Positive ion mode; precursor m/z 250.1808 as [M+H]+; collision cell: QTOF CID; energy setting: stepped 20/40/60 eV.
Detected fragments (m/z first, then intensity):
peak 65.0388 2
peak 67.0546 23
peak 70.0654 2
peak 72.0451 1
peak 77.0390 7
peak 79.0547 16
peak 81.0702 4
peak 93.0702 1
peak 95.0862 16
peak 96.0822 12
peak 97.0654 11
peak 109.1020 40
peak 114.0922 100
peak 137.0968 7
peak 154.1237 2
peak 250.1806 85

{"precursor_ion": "C15H24NO2+", "fragments": "114.0922 C6H12NO+, 109.1020 C8H13+, 97.0654 C6H9O+, 96.0822 C6H10N+, 95.0862 C7H11+, 79.0547 C6H7+, 77.0390 C6H5+, 67.0546 C5H7+", "formula": "C15H23NO2", "rdbe": "5", "name": "2-{bicyclo[2.2.1]heptan-2-yl}-N-{7-oxabicyclo[2.2.1]heptan-2-yl}acetamide", "smiles": "O=C(CC1CC2CCC1C2)NC1CC2CCC1O2"}
